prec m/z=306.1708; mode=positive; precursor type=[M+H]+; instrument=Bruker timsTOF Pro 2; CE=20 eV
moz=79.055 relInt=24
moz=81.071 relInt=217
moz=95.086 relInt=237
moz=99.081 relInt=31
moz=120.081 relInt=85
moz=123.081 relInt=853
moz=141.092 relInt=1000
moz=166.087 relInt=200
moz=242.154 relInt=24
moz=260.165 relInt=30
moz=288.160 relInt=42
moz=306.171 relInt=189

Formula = C17H23NO4
Fragments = 288.160 C17H22NO3+, 166.087 C9H12NO2+, 141.092 C8H13O2+, 123.081 C8H11O+, 120.081 C8H10N+, 99.081 C6H11O+, 95.086 C7H11+, 81.071 C6H9+
Smiles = CC1CCC(CCC(=O)NC(Cc2ccccc2)C(=O)O)O1
